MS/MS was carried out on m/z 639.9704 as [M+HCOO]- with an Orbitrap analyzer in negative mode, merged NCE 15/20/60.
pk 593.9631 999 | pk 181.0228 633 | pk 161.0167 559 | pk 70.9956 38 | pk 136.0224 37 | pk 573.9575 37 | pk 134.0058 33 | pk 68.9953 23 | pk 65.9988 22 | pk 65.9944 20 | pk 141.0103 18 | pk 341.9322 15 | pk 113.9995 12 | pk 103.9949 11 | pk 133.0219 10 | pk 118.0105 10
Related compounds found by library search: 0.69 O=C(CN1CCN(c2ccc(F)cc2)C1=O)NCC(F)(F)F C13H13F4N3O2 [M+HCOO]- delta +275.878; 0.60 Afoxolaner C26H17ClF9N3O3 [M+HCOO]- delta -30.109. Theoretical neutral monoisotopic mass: 594.9726. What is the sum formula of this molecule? C20H14Cl3F6N3O3S. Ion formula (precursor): C21H15Cl3F6N3O5S-. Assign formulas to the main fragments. 593.9631 C20H13Cl3F6N3O3S-, 161.0167 C5H3F2N2O2-, 136.0224 C7H6NS-. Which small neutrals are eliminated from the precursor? CH2O2 (formic acid from the adduct) to 593.9631. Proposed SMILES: Cc1cc(C2=NOC(c3cc(Cl)c(Cl)c(Cl)c3)(C(F)(F)F)C2)sc1C(=O)NCC(=O)NCC(F)(F)F. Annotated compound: Lotilaner.
